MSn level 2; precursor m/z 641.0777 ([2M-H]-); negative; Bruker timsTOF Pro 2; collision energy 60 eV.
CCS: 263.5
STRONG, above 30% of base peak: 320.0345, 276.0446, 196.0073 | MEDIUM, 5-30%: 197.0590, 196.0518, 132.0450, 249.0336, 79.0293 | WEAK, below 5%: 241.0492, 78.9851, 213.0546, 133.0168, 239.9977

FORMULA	C13H11N3O5S
PRECURSOR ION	C26H21N6O10S2-
GROUPS	carboxylic acid, amide, sulfone, benzene ring, pyrimidine
SMILES	CS(=O)(=O)c1cc(NC(=O)c2cncnc2)cc(C(=O)O)c1
